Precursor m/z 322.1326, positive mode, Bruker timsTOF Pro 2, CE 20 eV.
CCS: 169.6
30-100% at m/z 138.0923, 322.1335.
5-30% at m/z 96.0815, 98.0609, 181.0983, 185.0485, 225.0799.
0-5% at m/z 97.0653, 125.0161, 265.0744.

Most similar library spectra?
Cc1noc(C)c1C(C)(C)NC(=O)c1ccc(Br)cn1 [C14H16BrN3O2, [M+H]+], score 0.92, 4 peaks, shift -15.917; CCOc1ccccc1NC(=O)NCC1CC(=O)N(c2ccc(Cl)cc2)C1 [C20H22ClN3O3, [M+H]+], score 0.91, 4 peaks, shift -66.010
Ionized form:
[M+H]+
Candidate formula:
C16H20ClN3O2
Peak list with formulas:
225.0799 C11H14ClN2O+; 185.0485 C8H10ClN2O+; 138.0923 C8H12NO+
Do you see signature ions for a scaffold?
125.0161 = chlorobenzyl
Structure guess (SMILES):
CCC(NC(=O)NCc1cccc(Cl)c1)c1c(C)noc1C
State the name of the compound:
1-[(3-chlorophenyl)methyl]-3-[1-(3,5-dimethyl-1,2-oxazol-4-yl)propyl]urea
